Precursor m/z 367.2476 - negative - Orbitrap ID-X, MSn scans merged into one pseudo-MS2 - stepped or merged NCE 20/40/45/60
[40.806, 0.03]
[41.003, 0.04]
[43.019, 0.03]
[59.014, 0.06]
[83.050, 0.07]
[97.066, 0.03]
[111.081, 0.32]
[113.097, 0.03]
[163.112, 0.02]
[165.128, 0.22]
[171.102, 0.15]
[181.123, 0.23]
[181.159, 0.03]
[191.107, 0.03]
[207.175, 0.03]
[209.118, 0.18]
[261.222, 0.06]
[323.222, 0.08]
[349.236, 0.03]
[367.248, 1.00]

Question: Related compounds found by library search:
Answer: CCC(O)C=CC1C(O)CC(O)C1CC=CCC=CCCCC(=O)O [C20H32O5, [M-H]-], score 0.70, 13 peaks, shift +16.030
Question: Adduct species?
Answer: [M-H]-
Question: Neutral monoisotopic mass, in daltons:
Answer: 368.2563
Question: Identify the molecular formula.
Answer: C21H36O5
Question: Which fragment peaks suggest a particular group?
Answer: 59.014 = acetate or sugar cross-ring ion
Question: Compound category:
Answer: Eicosanoids
Question: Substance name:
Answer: Carboprost
Question: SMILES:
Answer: CCCCCC(C)(O)C=CC1C(O)CC(O)C1CC=CCCCC(=O)O
